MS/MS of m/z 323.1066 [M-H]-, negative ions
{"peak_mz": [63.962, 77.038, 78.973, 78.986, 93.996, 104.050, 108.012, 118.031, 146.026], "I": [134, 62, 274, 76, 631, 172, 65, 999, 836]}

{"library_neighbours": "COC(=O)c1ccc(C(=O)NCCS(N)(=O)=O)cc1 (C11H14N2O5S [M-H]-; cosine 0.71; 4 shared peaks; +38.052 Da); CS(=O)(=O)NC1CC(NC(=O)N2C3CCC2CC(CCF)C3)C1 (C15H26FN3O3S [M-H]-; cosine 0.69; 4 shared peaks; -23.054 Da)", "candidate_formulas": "C8H15ClF2N10 (+0.3 ppm), C10H21ClN6O2S (+1.1 ppm), C15H20N2O4S (-1.5 ppm), C10H15F3N6O3 (-5.9 ppm), C20H17FO3 (-7.1 ppm); 61 CHNOPSFCl formulas within 10 ppm", "formula": "C15H20N2O4S", "smiles": "C#CCN(C(=O)c1ccc(CNS(C)(=O)=O)o1)C1CCCC1", "instrument": "Bruker timsTOF Pro 2", "collision_energy": "60 eV", "ccs": "185.4"}
